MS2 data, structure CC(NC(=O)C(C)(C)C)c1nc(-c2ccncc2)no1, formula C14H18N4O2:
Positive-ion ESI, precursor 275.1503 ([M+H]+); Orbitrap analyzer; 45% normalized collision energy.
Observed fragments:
- [42.0340, 0.04] C2H4N+
- [57.0700, 0.53] C4H9+
- [87.0555, 0.09]
- [105.0450, 1.00]
- [121.0401, 0.12]
- [148.0512, 0.13] C7H6N3O+
- [275.1523, 0.03] C14H19N4O2+
